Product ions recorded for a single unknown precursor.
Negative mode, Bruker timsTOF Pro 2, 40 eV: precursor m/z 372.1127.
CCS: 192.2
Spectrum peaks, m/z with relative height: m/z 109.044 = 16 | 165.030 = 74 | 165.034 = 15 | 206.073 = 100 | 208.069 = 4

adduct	[M-H]-
formula	C19H20ClN3O3
smiles	C1CCCC12CN(C(=O)Cn1ccc(=O)n(C)c1=O)c1c(Cl)cccc12
